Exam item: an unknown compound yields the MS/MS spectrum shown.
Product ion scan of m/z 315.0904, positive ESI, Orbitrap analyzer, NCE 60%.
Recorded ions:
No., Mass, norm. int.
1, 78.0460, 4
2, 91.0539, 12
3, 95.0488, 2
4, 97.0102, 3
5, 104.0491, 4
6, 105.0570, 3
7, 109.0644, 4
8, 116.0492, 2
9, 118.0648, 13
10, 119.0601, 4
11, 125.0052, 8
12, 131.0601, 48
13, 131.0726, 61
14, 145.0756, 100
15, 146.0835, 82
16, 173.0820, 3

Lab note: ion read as [M+H]+, so M = 315.0904 - 1.0073 = 314.0831 Da.
With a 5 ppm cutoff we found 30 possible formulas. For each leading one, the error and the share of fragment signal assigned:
C10H15ClN8S +0.7 ppm, 96%
C12H12F2N4O4 +1.5 ppm, 97%
C15H14N4O2S -2.0 ppm, 100%
C7H16ClFN8OS -2.9 ppm, 97%
C17H15ClN2O2 +2.9 ppm, 96%
Scoring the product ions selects C15H14N4O2S (mass error -2.0 ppm, RDBE 11).
Major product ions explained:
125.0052 C6H5OS+, loss of C9H10N4O
91.0539 C7H7+, loss of C8H8N4O2S
78.0460 C6H6+, loss of C9H9N4O2S
These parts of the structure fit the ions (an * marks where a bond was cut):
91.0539 *c1ccc(C)cc1
78.0460 *c1ccccc1
The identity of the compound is C(c1nnnn1-c1ccc(C)cc1)S(=O)(=O)c1ccccc1, formula C15H14N4O2S.
